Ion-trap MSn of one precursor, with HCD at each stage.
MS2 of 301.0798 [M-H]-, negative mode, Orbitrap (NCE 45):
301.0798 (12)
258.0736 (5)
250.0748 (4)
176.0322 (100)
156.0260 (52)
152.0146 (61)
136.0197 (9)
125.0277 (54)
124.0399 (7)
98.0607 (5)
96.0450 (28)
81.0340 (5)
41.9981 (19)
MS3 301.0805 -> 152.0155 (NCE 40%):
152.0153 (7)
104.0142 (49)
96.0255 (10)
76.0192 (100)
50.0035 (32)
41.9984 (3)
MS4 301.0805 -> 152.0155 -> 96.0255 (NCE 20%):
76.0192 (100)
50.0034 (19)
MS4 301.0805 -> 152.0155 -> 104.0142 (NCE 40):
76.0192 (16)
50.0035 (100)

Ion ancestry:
C13H12F3N2O3- -(C6H9F2NO)-> C7H3FNO2- -(C2O2)-> C5H3FN-
C13H12F3N2O3- -(C6H9F2NO)-> C7H3FNO2- -(CHFO)-> C6H2NO-
- What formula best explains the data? C13H13F3N2O3
- Report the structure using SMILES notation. O=C1CCCC(C(=O)Nc2ccc(OC(F)F)c(F)c2)N1
